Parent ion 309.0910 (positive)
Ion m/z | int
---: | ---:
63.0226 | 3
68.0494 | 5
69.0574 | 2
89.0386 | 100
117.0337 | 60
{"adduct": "[M+H]+", "neutral_mass": "308.0831", "candidate_formulas": "C14H13F5O2 (+0.5 ppm), C14H16N2O4S (+2.1 ppm), C14H16F4OS (-6.7 ppm); 62 CHNOPSFCl formulas within 10 ppm", "formula": "C14H16N2O4S", "precursor_ion": "C14H17N2O4S+", "smiles": "CC(=O)NC1CCN(S(=O)(=O)c2cccc3ccoc23)C1", "instrument": "Bruker timsTOF Pro 2", "collision_energy": "60 eV", "ccs": "161.3"}
